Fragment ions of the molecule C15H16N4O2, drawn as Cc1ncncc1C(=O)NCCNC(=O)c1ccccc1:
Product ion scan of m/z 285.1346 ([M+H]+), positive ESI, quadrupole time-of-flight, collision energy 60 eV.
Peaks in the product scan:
strong (>30%): 77.040 105.034
medium (5-30%): 93.046 121.040
weak (<5%): 94.030
